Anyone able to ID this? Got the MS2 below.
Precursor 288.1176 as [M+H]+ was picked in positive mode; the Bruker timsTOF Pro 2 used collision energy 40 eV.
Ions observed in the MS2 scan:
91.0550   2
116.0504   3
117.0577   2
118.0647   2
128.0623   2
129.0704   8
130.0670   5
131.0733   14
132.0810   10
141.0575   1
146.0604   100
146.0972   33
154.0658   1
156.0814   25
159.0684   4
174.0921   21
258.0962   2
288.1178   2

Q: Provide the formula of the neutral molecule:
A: C15H17N3OS
Q: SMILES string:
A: CCc1nnsc1C(=O)N1CCCc2cc(C)ccc21
